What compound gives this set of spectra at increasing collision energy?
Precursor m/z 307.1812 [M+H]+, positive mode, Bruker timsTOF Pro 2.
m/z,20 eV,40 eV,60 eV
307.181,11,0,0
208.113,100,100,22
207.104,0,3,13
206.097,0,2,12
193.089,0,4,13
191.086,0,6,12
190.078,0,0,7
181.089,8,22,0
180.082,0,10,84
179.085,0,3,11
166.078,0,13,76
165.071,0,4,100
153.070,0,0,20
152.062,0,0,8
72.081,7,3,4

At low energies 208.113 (C15H14N+) dominates the spectrum; 165.071 (C13H9+) does so at high energies.
- Annotate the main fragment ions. 208.113 C15H14N+, 207.104 C15H13N+, 206.097 C15H12N+, 193.089 C14H11N+, 191.086 C15H11+, 181.089 C13H11N+, 180.082 C13H10N+, 179.085 C14H11+
- Identify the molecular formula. C20H22N2O
- Annotated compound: 2-[(9H-fluoren-2-yl)amino]-1-(pyrrolidin-1-yl)propan-1-one
- Output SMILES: c1c(NC(C)C(=O)N2CCCC2)ccc2c1Cc1ccccc1-2
